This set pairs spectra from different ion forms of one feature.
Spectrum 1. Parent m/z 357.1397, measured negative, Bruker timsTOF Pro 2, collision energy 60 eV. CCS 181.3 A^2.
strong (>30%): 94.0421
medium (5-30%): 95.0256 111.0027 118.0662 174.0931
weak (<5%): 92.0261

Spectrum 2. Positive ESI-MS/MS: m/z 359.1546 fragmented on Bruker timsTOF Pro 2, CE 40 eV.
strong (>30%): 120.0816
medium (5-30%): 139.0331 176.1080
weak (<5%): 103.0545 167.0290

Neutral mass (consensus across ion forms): 358.1470 from 357.1397 as [M-H]-; 358.1473 from 359.1546 as [M+H]+
Q: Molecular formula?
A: C18H22N4O2S
Q: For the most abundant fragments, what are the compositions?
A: from the [M+H]+ precursor, 176.1080 C11H14NO+; 167.0290 C7H7N2OS+; 139.0331 C6H7N2S+; 120.0816 C8H10N+
Q: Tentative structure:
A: CCC(=O)Nc1ccc(C(C)NC(=O)C(C)Sc2ncccn2)cc1
Q: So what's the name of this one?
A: N-[1-(4-propanamidophenyl)ethyl]-2-(pyrimidin-2-ylsulfanyl)propanamide
